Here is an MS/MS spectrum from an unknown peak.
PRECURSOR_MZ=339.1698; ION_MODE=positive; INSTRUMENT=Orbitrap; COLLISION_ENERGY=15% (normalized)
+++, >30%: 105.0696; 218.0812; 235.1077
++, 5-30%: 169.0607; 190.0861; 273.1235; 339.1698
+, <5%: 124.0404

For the [M+H]+ case the neutral comes to 339.1698 - 1.0073 = 338.1625 Da.
Searched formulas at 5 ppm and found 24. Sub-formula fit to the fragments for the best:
C10H20F2N8O3 -0.4 ppm, 100%
C18H24F2N2S -0.9 ppm, 92%
C20H22N2O3 -1.5 ppm, 99%
C17H23FN2O4 -4.9 ppm, 98%
Coverage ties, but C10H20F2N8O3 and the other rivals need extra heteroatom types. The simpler C20H22N2O3 is right (-1.5 ppm; RDBE 11).
My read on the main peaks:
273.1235 C15H17N2O3+, loss of C5H6
235.1077 C12H15N2O3+, loss of C8H8
218.0812 C12H12NO3+, loss of C8H11N
190.0861 C11H12NO2+, loss of C9H11NO
169.0607 C7H9N2O3+, loss of C13H14
105.0696 C8H9+, loss of C12H14N2O3
Assigned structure CC(NC(=O)C(C)N1C(=O)C2C3C=CC(C3)C2C1=O)c1ccccc1; molecular formula C20H22N2O3.
